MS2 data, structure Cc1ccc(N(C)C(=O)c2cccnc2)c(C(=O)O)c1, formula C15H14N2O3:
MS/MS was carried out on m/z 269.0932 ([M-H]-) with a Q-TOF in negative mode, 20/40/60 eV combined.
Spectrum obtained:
strong [above 30% of base peak] at m/z 197.109 [C13H13N2-]; 207.093 [C14H11N2-]; 223.088 [C14H11N2O-]; 225.104 [C14H13N2O-].
medium [5-30%] at m/z 78.035 [C5H4N-]; 146.061 [C9H8NO-]; 168.082; 208.065 [C13H8N2O-]; 210.080 [C13H10N2O-].
weak [below 5%] at m/z 195.092 [C13H11N2-]; 269.093 [C15H13N2O3-].
